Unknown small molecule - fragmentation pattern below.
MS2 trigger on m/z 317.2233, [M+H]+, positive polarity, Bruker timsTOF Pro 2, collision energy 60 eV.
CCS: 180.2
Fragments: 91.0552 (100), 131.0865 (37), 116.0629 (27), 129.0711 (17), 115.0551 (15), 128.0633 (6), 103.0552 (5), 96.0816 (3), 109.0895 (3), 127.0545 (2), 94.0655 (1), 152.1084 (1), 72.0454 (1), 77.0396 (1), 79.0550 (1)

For [M+H]+ the neutral molecule weighs 317.2233 - 1.0073 = 316.2160.
The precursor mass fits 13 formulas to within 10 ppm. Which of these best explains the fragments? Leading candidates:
C19H28N2O2 +3.0 ppm, 99%
C12H25FN8O +7.9 ppm, 66%
C14H26F2N6 -8.5 ppm, 65%
C24H28 -9.7 ppm, 95%
Alternative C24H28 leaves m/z 96.0816 unexplained; C19H28N2O2 annotates it as C6H10N+.
Going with C19H28N2O2 here - most fragments fit it, +3.0 ppm off, RDBE 7.
Fragment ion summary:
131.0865 C10H11+, loss of C9H18N2O2
129.0711 C10H9+, loss of C9H20N2O2
128.0633 C10H8+, loss of C9H21N2O2
116.0629 C9H8+, loss of C10H21N2O2
115.0551 C9H7+, loss of C10H22N2O2
103.0552 C8H7+, loss of C11H22N2O2
91.0552 C7H7+, loss of C12H22N2O2; benzyl/tropylium
For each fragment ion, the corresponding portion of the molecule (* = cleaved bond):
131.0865 *CCC=Cc1ccccc1
129.0711 *CCC=Cc1ccccc1
116.0629 *CC=Cc1ccccc1
115.0551 *CC=Cc1ccccc1
With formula C19H28N2O2, the structure that explains the spectrum is CN(C)C(=O)CC1(O)CCCN(CCC=Cc2ccccc2)C1.
